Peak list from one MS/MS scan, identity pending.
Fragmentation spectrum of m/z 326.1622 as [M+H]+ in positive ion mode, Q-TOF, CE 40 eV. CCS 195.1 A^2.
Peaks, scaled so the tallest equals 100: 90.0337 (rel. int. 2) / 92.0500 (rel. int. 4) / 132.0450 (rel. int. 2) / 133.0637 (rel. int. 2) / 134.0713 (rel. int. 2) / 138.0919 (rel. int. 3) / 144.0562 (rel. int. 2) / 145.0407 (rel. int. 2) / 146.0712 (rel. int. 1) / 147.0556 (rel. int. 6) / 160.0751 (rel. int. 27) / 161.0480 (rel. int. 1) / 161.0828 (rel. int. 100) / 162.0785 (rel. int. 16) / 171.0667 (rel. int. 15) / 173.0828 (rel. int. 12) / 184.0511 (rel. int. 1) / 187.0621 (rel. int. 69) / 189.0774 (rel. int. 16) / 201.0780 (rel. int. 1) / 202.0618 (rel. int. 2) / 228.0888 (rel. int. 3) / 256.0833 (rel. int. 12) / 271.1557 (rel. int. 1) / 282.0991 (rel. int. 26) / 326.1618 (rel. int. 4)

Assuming [M+H]+, subtracting the adduct gives 326.1622 - 1.0073 = 325.1549 Da for the neutral.
A 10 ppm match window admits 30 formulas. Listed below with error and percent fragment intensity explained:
C15H24N3O3P -1.9 ppm, 99%
C16H24ClN3O2 -2.4 ppm, 99%
C17H19N5O2 +3.2 ppm, 100%
C12H20ClN9 +5.9 ppm, 95%
Most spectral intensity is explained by C17H19N5O2; it sits at +3.2 ppm with RDBE 11.
Given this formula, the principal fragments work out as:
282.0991 C14H12N5O2+, loss of C3H8
189.0774 C9H9N4O+, loss of C8H11NO
187.0621 C9H7N4O+, loss of C8H13NO
171.0667 C9H7N4+, loss of C8H13NO2
161.0828 C8H9N4+, loss of C9H11NO2
It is 3-(pentan-3-yl)-N-[3-(4H-1,2,4-triazol-4-yl)phenyl]-1,2-oxazole-5-carboxamide, C17H19N5O2; SMILES string CCC(CC)c1cc(C(=O)Nc2cccc(-n3cnnc3)c2)on1.
